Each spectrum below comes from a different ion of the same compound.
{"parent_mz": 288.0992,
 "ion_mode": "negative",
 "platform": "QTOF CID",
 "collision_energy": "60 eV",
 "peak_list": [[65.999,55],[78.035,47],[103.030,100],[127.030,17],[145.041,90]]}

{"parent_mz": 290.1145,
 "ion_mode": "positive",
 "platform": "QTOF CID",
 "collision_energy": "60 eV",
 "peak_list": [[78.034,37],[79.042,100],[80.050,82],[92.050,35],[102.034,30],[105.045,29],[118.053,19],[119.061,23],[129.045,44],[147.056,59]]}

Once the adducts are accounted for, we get 289.1065 from 288.0992 as [M-H]-, 289.1072 from 290.1145 as [M+H]+.
1. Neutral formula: C14H15N3O4
2. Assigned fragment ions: from the [M+H]+ precursor, 147.056 C8H7N2O+; 129.045 C8H5N2+; 80.050 C5H6N+; 79.042 C5H5N+; 78.034 C5H4N+
3. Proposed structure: n1cccc(-c2cc(C(=O)NC(C(=O)O)C(C)C)no2)c1
